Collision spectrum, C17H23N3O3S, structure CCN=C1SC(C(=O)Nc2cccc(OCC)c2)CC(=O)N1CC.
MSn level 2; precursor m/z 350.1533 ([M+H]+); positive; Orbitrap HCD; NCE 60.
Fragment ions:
MZ: [157.043,185.074,162.055,98.023,148.039,71.060,46.065,126.055,55.018,99.091,80.013,88.021,129.011]
int: [100.0,46.5,27.1,25.5,24.9,19.5,16.2,12.2,11.4,10.9,9.6,8.6,8.2]
assignment: ["C6H9N2OS+","C8H13N2OS+","C9H8NO2+","C4H4NO2+","C8H6NO2+","C3H7N2+","C2H8N+","C6H8NO2+","C3H3O+","C5H11N2+","C4H2NO+","C3H6NS+","C4H5N2OS+"]
